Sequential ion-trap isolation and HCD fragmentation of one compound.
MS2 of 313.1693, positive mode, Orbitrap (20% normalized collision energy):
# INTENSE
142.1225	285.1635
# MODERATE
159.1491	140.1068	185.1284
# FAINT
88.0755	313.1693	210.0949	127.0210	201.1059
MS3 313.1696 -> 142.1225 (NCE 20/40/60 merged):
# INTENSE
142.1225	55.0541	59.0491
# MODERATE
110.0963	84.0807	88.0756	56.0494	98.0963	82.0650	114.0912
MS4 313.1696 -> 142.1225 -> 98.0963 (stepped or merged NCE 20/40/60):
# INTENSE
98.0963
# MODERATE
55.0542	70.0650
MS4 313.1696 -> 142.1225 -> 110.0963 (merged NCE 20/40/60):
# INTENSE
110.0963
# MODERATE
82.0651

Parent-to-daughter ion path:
C14H25N4O2S+ -(C6H9N3OS)-> C8H16NO+ -(C2H4O)-> C6H12N+
C14H25N4O2S+ -(C6H9N3OS)-> C8H16NO+ -(CH4O)-> C7H12N+
adduct: [M+H]+
formula: C14H24N4O2S
smiles: CCCc1nnsc1C(=O)NC1CCN(CCOC)CC1
